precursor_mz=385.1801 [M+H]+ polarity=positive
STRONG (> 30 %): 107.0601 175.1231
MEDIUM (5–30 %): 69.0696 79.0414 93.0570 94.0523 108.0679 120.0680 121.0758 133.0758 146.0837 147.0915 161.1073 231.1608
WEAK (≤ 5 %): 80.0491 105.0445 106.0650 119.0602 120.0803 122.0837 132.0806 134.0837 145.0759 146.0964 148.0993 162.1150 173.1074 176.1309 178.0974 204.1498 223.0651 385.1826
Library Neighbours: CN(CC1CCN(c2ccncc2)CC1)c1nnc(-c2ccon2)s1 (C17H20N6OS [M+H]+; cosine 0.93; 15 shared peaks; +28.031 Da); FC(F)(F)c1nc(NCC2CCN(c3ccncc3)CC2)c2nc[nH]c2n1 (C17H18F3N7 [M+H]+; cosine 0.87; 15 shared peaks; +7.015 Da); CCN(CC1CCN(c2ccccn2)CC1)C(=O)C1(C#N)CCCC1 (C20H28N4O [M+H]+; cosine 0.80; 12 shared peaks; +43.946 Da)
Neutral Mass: 384.1732
Formula: C19H24N6OS
Smiles: CCc1cc(=O)n2nc(N(C)CC3CCN(c4ccncc4)CC3)sc2n1
Instrument: Orbitrap ID-X
Collision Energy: NCE 60
